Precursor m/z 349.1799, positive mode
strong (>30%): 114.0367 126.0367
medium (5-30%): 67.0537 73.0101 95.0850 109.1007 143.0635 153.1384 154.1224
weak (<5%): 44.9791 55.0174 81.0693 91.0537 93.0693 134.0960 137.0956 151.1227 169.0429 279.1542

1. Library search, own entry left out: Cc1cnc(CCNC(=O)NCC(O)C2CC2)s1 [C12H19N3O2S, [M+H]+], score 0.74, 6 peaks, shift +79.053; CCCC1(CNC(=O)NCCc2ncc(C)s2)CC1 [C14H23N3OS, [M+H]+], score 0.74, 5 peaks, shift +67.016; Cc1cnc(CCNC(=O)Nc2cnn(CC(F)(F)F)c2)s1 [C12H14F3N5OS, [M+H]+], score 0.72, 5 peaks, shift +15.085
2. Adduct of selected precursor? [M+H]+
3. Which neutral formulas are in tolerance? C21H26F2S (+0.8 ppm), C16H24N6OS (-1.7 ppm), C18H25ClN4O (+2.7 ppm); 24 CHNOPSFCl formulas within 5 ppm
4. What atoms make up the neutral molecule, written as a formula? C16H24N6OS
5. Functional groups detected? amide, thiazole
6. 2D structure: c1nnnn1CC1(CC(=O)NCCc2nc(C)cs2)CCCCC1
7. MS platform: Orbitrap ID-X
8. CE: NCE 60
